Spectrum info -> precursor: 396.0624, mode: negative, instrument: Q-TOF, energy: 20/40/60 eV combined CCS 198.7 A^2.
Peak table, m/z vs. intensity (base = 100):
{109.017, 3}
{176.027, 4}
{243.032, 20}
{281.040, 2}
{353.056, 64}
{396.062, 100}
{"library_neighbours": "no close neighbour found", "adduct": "[M-H]-", "formula": "C17H12ClN7O3", "smiles": "NC(=O)c1[nH]nnc1NC(=O)c1cc(-c2ccco2)n(-c2cccc(Cl)c2)n1"}
